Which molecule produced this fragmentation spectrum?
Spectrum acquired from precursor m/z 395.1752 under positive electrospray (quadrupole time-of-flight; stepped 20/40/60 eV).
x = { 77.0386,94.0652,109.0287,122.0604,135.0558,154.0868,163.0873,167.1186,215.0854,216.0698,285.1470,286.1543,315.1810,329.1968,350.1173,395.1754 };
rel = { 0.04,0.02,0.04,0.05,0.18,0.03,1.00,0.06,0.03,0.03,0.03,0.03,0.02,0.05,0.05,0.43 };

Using [M+H]+, the arithmetic 395.1752 - 1.0073 gives 394.1679 Da for M.
Searched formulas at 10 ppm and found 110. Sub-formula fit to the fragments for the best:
C11H26N10O2S2 -0.6 ppm, 100%
C18H26N4O4S +1.1 ppm, 100%
C15H27FN4O5S -1.8 ppm, 100%
C16H31N2O5PS -3.1 ppm, 100%
C13H27ClN8O2S +3.3 ppm, 100%
Candidates C18H26N4O4S and C11H26N10O2S2 share identical fragment coverage; final call C18H26N4O4S (+1.1 ppm, RDBE 8).
Assign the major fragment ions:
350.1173 C16H20N3O4S+, loss of dimethylamine or ethylamine (C2H7N)
329.1968 C18H25N4O2+, loss of H2O2S
167.1186 C9H15N2O+, loss of C9H12N2O3S
163.0873 C9H11N2O+, loss of C9H16N2O3S
135.0558 C7H7N2O+, loss of C11H20N2O3S
Observed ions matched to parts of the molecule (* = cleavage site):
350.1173 *C(=O)C1CCS(=O)(=O)C12CN(C(=O)c1cc(C3CC3)n(CC)n1)C2
329.1968 *CCC(C(=O)N(C)C)C1(*)CN(C(=O)c2cc(C3CC3)n(CC)n2)C1
163.0873 *C(=O)c1cc(C2CC2)n(CC)n1
135.0558 *C(=O)c1cc(C2CC2)n(*)n1
Spectrum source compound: CCn1nc(C(=O)N2CC3(C2)C(C(=O)N(C)C)CCS3(=O)=O)cc1C1CC1, C18H26N4O4S.
